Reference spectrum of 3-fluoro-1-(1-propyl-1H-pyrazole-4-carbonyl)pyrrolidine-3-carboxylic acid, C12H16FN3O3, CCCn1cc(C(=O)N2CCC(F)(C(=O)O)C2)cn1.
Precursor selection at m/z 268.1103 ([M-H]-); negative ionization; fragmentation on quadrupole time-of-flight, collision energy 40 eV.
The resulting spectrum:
67.034 150
109.077 537
152.083 999
CCS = 172.2
